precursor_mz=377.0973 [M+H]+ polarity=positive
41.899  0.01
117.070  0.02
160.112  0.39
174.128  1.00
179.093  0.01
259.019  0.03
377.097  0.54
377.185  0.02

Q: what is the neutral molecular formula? C17H21BrN4O. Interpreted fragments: 259.019 C8H12BrN4O+; 174.128 C12H16N+; 160.112 C11H14N+. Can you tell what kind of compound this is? Phenylpiperidines. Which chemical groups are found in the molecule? tertiary amine; benzene ring; piperidine; aryl bromide. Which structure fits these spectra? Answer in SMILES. CN1CC(Nc2cnn(C)c(=O)c2Br)CC(c2ccccc2)C1. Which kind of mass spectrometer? Orbitrap ID-X. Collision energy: NCE 20%.
